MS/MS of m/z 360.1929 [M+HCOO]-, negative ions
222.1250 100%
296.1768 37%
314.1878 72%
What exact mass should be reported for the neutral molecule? 315.1947. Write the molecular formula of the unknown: C18H25N3O2. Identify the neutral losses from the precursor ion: CH2O2 (formic acid from the adduct) to 314.1878. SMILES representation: Cc1n[nH]c(C)c1CC(C)C(=O)NCC(O)Cc1ccccc1. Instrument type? Bruker timsTOF Pro 2. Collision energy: 20 eV. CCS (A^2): 186.7.
